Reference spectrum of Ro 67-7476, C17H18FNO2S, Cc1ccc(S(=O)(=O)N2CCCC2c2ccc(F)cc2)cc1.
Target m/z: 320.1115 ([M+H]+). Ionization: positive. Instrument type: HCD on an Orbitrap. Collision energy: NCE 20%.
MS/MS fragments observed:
s [30-100%] | 149.076 [C10H10F+]
m [5-30%] | 155.016 [C7H7O2S+]
w [0-5%] | 172.043 [C7H10NO2S+]	184.043 [C8H10NO2S+]	224.074 [C11H14NO2S+]	320.111 [C17H19FNO2S+]
